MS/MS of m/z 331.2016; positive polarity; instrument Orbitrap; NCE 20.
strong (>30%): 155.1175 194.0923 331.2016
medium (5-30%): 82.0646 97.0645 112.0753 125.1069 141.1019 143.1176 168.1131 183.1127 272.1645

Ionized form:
[M+H]+
Which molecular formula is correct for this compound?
C19H26N2O3
Elucidated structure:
CNC(=O)C1CCN(C(=O)COc2ccc3c(c2)CCCC3)CC1
